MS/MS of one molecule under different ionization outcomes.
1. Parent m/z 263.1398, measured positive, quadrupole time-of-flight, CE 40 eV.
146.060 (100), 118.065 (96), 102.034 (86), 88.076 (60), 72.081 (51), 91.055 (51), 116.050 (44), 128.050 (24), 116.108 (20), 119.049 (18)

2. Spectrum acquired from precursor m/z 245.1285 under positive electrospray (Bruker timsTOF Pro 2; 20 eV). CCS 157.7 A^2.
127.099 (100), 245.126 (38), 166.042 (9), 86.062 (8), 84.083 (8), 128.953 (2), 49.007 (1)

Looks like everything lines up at 262.1325 from 263.1398 as [M+H]+; 262.1318 from 245.1285 as [M+H-H2O]+ neutral.
FORMULA: C14H18N2O3
FRAGMENTS: from the [M+H-H2O]+ precursor, 127.099 C7H13NO+, 84.083 C5H10N+
SMILES: N#Cc1cccc(OC(C)C(=O)N(C)C(C)CO)c1
